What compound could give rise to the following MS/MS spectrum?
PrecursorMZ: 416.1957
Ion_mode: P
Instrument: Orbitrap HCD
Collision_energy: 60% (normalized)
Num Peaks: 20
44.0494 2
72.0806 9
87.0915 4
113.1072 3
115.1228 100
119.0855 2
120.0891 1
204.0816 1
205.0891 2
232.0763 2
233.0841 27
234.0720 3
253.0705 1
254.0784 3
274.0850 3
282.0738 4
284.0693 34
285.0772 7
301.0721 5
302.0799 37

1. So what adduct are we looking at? [M+H]+
2. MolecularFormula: C23H24F3N3O
3. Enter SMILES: C1CN(C(c2ccc(C(F)(F)F)cc2)c2ccc3cccnc3c2O)CCN1CC
